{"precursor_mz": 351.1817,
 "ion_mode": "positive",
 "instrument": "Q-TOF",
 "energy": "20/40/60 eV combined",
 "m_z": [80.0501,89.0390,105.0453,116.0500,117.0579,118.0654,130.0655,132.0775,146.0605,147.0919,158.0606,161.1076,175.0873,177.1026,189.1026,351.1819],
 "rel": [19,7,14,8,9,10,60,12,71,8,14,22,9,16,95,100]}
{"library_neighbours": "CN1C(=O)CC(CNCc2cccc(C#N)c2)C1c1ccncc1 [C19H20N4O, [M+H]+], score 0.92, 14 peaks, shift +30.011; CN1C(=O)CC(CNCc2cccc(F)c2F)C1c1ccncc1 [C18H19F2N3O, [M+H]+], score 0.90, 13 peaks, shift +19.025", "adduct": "[M+H]+", "neutral_mass": "350.1743", "candidate_formulas": "C20H22N4O2 (+0.4 ppm), C15H22F4N4O (+4.1 ppm), C8H19F5N10 (+8.5 ppm); 46 CHNOPSFCl formulas within 10 ppm", "formula": "C20H22N4O2", "fragments": "189.1026 C11H13N2O+, 177.1026 C10H13N2O+, 161.1076 C10H13N2+, 158.0606 C10H8NO+, 146.0605 C9H8NO+, 130.0655 C9H8N+, 105.0453 C6H5N2+, 80.0501 C5H6N+", "rdbe": "12", "smiles": "COc1cc(CNCC2CC(=O)N(C)C2c2ccncc2)ccc1C#N"}
